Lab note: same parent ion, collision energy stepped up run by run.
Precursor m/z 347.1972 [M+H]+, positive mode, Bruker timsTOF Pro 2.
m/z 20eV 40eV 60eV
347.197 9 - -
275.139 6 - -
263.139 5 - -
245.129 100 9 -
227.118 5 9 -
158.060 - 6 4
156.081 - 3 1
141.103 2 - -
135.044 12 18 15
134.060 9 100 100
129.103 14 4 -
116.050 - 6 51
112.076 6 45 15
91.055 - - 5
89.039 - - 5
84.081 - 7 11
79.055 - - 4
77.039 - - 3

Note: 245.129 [C14H17N2O2+] is the top peak at low CE, replaced by 134.060 [C8H8NO+] once the energy is high.
fragments: 245.129 C14H17N2O2+, 135.044 C8H7O2+, 134.060 C8H8NO+, 129.103 C6H13N2O+, 116.050 C8H6N+, 112.076 C6H10NO+, 84.081 C5H10N+
formula: C19H26N2O4
smiles: CC1NC(=O)CCC1NC(=O)c1ccccc1COC1CCOCC1
